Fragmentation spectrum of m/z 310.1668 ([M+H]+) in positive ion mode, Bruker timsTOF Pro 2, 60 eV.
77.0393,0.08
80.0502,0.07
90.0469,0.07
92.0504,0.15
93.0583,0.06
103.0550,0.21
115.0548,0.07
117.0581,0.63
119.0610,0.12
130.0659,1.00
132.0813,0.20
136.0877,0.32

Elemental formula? C17H19N5O. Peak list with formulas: 136.0877 C7H10N3+, 130.0659 C9H8N+, 117.0581 C8H7N+. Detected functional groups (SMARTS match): urea, pyridine. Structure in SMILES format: O=C(Nc1ccc(C2CC2)nn1)NC(c1ccncc1)C1CC1. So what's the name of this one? 3-[cyclopropyl(pyridin-4-yl)methyl]-1-(6-cyclopropylpyridazin-3-yl)urea.
